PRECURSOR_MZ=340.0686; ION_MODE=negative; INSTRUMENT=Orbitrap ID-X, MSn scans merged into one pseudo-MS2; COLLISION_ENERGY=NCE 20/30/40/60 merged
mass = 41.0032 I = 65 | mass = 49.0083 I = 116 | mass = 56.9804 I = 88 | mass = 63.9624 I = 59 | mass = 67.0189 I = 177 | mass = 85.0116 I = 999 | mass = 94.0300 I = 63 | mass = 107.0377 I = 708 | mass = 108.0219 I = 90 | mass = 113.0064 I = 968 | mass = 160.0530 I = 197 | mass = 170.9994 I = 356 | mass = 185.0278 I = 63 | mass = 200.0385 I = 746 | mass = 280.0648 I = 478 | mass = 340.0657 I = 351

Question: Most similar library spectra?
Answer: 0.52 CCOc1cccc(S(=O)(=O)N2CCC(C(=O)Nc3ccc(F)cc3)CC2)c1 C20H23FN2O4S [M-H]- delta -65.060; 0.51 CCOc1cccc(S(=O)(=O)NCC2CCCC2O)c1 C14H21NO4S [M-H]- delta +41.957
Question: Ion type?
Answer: [M-H]-
Question: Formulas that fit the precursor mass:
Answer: C15H19NO4S2 (+1.0 ppm), C12H15ClF3N3O3 (+1.4 ppm), C15H17ClFN3OS (-1.8 ppm), C16H15N5S2 (-3.0 ppm); 44 CHNOPSFCl formulas within 5 ppm
Question: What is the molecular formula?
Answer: C15H19NO4S2
Question: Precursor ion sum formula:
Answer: C15H18NO4S2-
Question: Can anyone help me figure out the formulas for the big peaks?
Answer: 200.0385 C8H10NO3S-; 113.0064 C5H5OS-; 85.0116 C4H5S-
Question: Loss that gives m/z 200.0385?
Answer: C7H8OS
Question: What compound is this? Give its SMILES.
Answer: CCOc1ccc(S(=O)(=O)NCCSCc2ccco2)cc1
